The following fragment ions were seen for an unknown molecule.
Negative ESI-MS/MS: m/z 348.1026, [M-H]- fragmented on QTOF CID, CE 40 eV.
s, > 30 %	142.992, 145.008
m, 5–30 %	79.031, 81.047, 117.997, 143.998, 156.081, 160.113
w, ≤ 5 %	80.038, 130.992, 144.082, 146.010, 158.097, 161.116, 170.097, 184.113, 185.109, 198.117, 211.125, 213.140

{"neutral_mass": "349.1096", "precursor_ion": "C16H18N3O4S-", "fragments": "145.008 C4H5N2O2S-; 142.992 C4H3N2O2S-; 79.031 C4H3N2-", "formula": "C16H19N3O4S", "rdbe": "9", "groups": "carboxylic acid; aniline nitrogen; sulfonamide; benzene ring; pyrazole", "smiles": "Cc1cc(C)c2c(c1)N(S(=O)(=O)c1cnn(CC(=O)O)c1)CCC2"}
